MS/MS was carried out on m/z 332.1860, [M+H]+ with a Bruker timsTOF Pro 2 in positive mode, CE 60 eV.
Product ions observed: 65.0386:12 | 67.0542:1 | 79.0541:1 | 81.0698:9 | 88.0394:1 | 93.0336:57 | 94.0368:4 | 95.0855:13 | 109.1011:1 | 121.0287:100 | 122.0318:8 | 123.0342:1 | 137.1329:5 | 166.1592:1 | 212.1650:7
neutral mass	331.1784
precursor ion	C19H26NO4+
formula	C19H25NO4
rdbe	8
smiles	CC1(C)CC2CC(C)(CN2C(=O)COC(=O)c2ccc(O)cc2)C1
